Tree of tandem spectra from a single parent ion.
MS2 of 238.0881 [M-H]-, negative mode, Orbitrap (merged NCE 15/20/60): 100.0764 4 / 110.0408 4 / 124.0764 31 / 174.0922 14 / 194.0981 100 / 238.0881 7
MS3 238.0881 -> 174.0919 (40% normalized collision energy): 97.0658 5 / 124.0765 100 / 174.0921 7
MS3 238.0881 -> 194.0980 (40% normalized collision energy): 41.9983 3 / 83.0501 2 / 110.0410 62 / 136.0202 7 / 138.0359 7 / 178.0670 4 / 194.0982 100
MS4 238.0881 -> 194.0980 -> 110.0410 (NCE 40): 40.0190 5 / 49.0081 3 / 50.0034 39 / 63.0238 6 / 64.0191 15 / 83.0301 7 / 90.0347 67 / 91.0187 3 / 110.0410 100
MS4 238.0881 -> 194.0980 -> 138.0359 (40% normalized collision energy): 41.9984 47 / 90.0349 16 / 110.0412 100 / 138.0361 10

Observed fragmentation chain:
C12H13FNO3- -(CHFO2)-> C11H12NO-
C12H13FNO3- -(CO2)-> C11H13FNO- -(C5H8O)-> C6H5FN-
C12H13FNO3- -(CO2)-> C11H13FNO- -(C4H8)-> C7H5FNO-
formula	C12H14FNO3
smiles	C(=O)(Nc1ccc(F)c(C(=O)O)c1)C(C)(C)C
